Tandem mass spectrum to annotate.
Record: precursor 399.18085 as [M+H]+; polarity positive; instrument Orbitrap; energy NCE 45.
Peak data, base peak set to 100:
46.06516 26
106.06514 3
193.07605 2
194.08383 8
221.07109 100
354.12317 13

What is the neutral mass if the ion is [M+H]+? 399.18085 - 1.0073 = 398.1736 Da.
Of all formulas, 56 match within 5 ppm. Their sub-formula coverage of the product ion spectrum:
C19H23ClN8 +0.4 ppm, 100%
C24H22N4O2 -1.8 ppm, 100%
C15H24FN8O2P -2.0 ppm, 98%
Equally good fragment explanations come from C24H22N4O2 and C19H23ClN8. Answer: C24H22N4O2, with -1.8 ppm error and RDBE 16.
My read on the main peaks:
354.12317 C22H16N3O2+, loss of dimethylamine or ethylamine (C2H7N)
221.07109 C14H9N2O+, loss of C10H14N2O
194.08383 C13H10N2+, loss of C11H13N2O2
46.06516 C2H8N+, loss of C22H15N3O2
Candidate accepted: CN(C)C(=O)Cc1ccc(NC(=O)c2ccc(-n3cnc4ccccc43)cc2)cc1, C24H22N4O2.
